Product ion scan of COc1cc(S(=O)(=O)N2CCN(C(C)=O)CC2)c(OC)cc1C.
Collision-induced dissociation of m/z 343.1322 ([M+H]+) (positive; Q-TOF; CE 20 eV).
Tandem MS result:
85.0759,10 [C4H9N2+] 91.0540,2 [C7H7+] 119.0495,3 [C8H7O+] 121.0650,4 [C8H9O+] 123.0808,18 [C8H11O+] 127.0870,8 [C6H11N2O+] 149.0381,6 [C4H9N2O2S+] 151.0759,32 [C9H11O2+] 152.0833,17 [C9H12O2+] 167.0709,13 215.0379,25 [C9H11O4S+] 237.1597,3 279.1705,3 301.1222,100 [C13H21N2O4S+] 303.1206,8 343.1325,31 [C15H23N2O5S+]
CCS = 178.9
